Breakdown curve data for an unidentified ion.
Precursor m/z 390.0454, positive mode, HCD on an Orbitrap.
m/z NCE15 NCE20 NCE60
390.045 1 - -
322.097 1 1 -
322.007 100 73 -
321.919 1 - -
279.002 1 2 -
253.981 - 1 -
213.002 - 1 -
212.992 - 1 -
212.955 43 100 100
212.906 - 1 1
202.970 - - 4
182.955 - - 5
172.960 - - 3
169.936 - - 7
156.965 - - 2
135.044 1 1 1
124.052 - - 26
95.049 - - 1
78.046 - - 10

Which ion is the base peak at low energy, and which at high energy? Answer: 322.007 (C14H13BrNO3+) and 212.955 (C8H6BrO2+), respectively.
Adduct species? [M+H]+. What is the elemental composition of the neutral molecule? C17H16BrN3O3. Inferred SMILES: c1cc(Br)c(C(=O)NCC(c2ccco2)n2cccn2)cc1OC.
